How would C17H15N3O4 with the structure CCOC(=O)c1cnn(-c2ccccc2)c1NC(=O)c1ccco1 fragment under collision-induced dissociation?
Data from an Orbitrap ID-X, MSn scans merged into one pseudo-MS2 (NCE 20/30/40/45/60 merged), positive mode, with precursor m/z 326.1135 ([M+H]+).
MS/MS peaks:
Intense (30-100%) at m/z 280.0717 95.0125 326.1128.
Moderate (5-30%) at m/z 298.0824 212.0455 236.0819 205.0607 206.0713 262.0612.
Faint (0-5%) at m/z 78.0462 187.0501 144.0441 133.0645 186.0661 94.0285.
